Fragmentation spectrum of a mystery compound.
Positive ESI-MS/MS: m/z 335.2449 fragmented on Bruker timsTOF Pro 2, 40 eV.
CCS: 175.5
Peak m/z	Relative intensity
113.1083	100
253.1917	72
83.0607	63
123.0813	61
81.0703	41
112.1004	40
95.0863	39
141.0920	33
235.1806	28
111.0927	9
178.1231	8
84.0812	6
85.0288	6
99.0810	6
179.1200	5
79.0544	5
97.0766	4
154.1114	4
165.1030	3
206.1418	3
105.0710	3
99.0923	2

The [M+H]+ assignment implies a neutral mass of 335.2449 - 1.0073 = 334.2376 Da.
We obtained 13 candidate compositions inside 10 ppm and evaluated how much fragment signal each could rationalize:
C18H30N4O2 +2.2 ppm, 100%
C11H27FN10O +6.9 ppm, 97%
C13H28F2N8 -8.6 ppm, 78%
C16H29F3N4 +9.5 ppm, 83%
Tied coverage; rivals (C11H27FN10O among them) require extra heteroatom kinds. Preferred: C18H30N4O2, +2.2 ppm, RDBE 6.
Explaining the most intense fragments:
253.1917 C14H25N2O2+, loss of C4H6N2
235.1806 C14H23N2O+, loss of C4H8N2O
141.0920 C8H13O2+, loss of C10H18N4
123.0813 C8H11O+, loss of C10H20N4O
113.1083 C6H13N2+, loss of C12H18N2O2
112.1004 C6H12N2+, loss of C12H19N2O2
95.0863 C7H11+, loss of C11H20N4O2
83.0607 C4H7N2+, loss of C14H24N2O2
81.0703 C6H9+, loss of C12H22N4O2
Name: 1-[4-ethyl-3-(1-methyl-1H-imidazol-2-yl)piperazin-1-yl]-3-(5-methyloxolan-2-yl)propan-1-one; Formula: C18H30N4O2; SMILES: CCN1CCN(C(=O)CCC2CCC(C)O2)CC1c1nccn1C
